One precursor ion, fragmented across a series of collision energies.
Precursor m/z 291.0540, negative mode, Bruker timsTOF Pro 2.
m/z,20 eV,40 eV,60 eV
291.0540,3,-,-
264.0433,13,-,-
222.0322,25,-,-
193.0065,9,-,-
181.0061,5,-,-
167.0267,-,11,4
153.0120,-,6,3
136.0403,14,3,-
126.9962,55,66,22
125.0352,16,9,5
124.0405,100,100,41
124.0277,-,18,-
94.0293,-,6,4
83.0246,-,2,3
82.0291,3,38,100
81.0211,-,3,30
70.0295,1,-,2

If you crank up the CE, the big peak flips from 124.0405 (C6H6NO2-) to 82.0291 (C4H4NO-).
1. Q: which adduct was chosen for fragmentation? [M-H]-
2. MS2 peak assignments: 264.0433 C13H11ClNO3-; 167.0267 C9H8ClO-; 136.0403 C7H6NO2-; 126.9962 C6H4ClO-; 125.0352 C5H5N2O2-; 124.0405 C6H6NO2-; 124.0277 C5H4N2O2-; 82.0291 C4H4NO-
3. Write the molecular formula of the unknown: C14H13ClN2O3
4. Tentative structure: Cc1oncc1NC(=O)C1COc2ccc(Cl)cc2C1
